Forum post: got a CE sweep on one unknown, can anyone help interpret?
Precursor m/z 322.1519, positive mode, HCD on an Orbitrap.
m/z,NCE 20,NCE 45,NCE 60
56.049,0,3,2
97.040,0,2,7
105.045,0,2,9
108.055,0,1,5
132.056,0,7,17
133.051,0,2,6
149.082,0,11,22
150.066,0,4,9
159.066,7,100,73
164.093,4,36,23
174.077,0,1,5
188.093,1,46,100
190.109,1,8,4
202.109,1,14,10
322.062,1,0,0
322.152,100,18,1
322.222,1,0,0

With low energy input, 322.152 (C15H16N9+) is the prominent product ion; with high energy input, 188.093 (C9H10N5+) is.
Adduct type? [M+H]+. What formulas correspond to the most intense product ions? 202.109 C10H12N5+, 188.093 C9H10N5+, 164.093 C7H10N5+, 159.066 C8H7N4+, 149.082 C7H9N4+, 132.056 C7H6N3+. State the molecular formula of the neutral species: C15H15N9. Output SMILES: CN(c1ncnc2c1ncn2C)C1CN(c2nccnc2C#N)C1.
